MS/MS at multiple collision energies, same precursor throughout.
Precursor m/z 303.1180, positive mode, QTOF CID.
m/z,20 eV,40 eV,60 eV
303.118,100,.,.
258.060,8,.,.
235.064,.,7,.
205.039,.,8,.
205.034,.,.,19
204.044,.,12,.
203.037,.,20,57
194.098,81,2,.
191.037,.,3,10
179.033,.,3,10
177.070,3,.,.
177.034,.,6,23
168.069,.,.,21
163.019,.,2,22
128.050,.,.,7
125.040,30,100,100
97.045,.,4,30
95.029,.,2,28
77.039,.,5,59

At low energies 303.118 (C13H20FN2O3S+) dominates the spectrum; 125.040 (C7H6FO+) does so at high energies.
adduct	[M+H]+
fragments	194.098 C11H13FNO+; 125.040 C7H6FO+; 97.045 C6H6F+; 95.029 C6H4F+; 77.039 C6H5+
formula	C13H19FN2O3S
smiles	CCNS(=O)(=O)C1CCN(Cc2cc(O)cc(F)c2)C1
name	N-ethyl-1-[(3-fluoro-5-hydroxyphenyl)methyl]pyrrolidine-3-sulfonamide
